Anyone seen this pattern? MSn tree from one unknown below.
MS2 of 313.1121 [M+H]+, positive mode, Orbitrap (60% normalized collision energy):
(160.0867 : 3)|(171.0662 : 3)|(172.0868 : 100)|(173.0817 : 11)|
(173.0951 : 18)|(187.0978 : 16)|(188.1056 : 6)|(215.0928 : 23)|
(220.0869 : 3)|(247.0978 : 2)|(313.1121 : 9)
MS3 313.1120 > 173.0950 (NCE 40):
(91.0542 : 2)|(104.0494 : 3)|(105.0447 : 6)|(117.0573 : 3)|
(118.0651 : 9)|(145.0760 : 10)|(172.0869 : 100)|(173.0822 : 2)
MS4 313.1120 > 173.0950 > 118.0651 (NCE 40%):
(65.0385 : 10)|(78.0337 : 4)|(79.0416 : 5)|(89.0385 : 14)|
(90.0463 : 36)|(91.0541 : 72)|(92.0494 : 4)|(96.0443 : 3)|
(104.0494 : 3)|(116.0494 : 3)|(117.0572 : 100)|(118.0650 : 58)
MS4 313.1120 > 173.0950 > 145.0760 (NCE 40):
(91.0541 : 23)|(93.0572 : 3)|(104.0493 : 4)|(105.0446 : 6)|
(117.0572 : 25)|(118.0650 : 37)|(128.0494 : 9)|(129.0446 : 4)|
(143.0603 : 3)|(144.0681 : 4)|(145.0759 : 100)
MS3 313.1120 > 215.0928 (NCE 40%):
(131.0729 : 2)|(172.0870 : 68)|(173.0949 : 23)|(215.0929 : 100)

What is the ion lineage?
C16H17N4OS+ -(C5H6S)-> C11H11N4O+
1. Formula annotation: C16H16N4OS
2. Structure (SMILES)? Cn1nc(-c2ccncc2)cc1CNC(=O)Cc1cccs1
